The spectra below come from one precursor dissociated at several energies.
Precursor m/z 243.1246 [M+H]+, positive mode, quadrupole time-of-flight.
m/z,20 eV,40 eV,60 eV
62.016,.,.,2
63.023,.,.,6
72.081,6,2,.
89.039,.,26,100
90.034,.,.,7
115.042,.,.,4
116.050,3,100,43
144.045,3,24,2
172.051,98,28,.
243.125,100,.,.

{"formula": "C13H14N4O", "smiles": "C1CCCN1C(=O)c1cc(-c2ccncc2)[nH]n1", "name": "4-[3-(pyrrolidine-1-carbonyl)-1H-pyrazol-5-yl]pyridine"}
